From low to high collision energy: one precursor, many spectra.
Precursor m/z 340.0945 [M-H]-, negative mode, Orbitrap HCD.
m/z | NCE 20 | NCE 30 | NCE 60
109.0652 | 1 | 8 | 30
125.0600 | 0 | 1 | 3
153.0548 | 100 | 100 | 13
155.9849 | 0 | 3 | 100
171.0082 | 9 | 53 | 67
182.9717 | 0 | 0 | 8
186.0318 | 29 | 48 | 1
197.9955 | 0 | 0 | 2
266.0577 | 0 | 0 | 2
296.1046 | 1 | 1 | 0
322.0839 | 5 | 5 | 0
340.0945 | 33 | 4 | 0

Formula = C16H20ClNO5
Smiles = c1(OC)cc(Cl)c(OC)cc1NC(=O)C1CCCCC1C(=O)O
Name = 2-[(4-chloro-2,5-dimethoxyphenyl)carbamoyl]cyclohexanecarboxylic acid
